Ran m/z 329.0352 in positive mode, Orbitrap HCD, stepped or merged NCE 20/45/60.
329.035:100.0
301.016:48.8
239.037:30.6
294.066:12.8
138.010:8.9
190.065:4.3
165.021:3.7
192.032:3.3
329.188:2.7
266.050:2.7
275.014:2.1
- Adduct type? [M+H]+
- Elemental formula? C16H10Cl2N4
- Fragment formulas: 294.066 C16H11ClN4+; 192.032 C9H7ClN3+; 190.065 C14H8N+; 138.010 C7H5ClN+
- So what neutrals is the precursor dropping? Cl (a chlorine radical) to 294.066
- Suggested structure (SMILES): Clc1ccc2c(c1)C(c1ccccc1Cl)=NCc1nncn1-2
- What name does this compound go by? 1-Desmethyl Triazolam
